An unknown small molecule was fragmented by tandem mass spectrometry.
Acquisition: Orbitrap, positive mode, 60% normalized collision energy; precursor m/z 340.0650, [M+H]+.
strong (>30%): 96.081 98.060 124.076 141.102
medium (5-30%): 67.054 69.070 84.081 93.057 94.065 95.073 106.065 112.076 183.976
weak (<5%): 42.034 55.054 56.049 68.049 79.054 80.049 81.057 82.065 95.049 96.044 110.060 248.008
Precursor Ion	C14H19BrN3O2+
Diagnostic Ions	84.081 = tetrahydropyridinium (piperidine type)
Formula	C14H18BrN3O2
Rdbe	7
Groups	amide, tertiary amine, benzene ring, piperidine, aryl bromide
Smiles	C(=O)(CN1CCC(C(N)=O)CC1)Nc1ccc(Br)cc1
